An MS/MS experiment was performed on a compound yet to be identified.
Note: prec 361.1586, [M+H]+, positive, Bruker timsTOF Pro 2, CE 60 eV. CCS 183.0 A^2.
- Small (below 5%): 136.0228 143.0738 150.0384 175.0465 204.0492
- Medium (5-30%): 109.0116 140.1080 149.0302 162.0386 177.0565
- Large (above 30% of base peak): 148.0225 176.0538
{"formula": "C19H24N2O3S", "smiles": "O=C(O)CCC1CCCCN1C(=O)CCCc1nc2ccccc2s1"}
